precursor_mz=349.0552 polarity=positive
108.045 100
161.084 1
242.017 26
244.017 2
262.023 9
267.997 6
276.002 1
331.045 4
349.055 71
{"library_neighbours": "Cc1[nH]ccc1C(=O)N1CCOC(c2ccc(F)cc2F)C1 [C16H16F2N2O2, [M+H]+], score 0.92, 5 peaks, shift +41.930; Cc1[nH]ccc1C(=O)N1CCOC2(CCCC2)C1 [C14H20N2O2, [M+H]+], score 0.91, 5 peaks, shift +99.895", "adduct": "[M+H]+", "formula": "C16H17BrN2O2", "precursor_ion": "C16H18BrN2O2+", "smiles": "Cc1[nH]ccc1C(=O)N1CCOC(c2ccccc2Br)C1", "name": "2-(2-bromophenyl)-4-(2-methyl-1H-pyrrole-3-carbonyl)morpholine", "instrument": "Bruker timsTOF Pro 2", "collision_energy": "20 eV", "ccs": "169.9"}
